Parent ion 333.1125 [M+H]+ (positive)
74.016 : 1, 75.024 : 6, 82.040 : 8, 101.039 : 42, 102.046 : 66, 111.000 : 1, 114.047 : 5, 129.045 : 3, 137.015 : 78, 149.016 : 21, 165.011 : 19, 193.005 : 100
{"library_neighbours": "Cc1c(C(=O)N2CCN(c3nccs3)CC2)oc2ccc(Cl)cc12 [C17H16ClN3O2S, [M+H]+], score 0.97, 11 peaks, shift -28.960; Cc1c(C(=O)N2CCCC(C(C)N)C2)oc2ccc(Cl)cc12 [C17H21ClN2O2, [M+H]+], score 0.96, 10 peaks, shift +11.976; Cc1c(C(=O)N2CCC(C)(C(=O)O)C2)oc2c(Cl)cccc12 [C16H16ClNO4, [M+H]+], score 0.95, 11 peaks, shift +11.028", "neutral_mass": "332.1040", "candidate_formulas": "C12H25ClO6S (-2.4 ppm), C16H17ClN4O2 (+3.7 ppm), C9H14ClFN10O (+8.3 ppm); 82 CHNOPSFCl formulas within 10 ppm", "formula": "C16H17ClN4O2", "fragments": "193.005 C10H6ClO2+, 165.011 C9H6ClO+, 149.016 C9H6Cl+, 137.015 C8H6Cl+, 114.047 C9H6+, 102.046 C8H6+, 101.039 C8H5+, 82.040 C3H4N3+", "groups": "amide; benzene ring; furan; aryl chloride", "smiles": "Cc1c(C(=O)NCc2nncn2C(C)C)oc2ccc(Cl)cc12", "instrument": "Bruker timsTOF Pro 2", "collision_energy": "60 eV"}
